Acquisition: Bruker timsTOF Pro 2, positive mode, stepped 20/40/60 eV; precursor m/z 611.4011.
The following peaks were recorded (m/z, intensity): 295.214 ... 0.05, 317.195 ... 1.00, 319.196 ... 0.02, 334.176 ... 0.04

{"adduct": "[2M+Na]+", "neutral_mass": "294.2056", "formula": "C15H26N4O2", "rdbe": "5"}
